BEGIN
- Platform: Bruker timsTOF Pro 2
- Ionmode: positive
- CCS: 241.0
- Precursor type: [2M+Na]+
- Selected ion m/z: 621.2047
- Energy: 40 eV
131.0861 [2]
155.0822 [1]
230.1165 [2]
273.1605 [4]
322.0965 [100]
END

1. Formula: C16H14FN3O2
2. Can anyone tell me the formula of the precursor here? C32H28F2N6NaO4+
3. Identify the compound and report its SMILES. O=C(NC1CCN(c2ccccc2F)C1=O)c1ccccn1
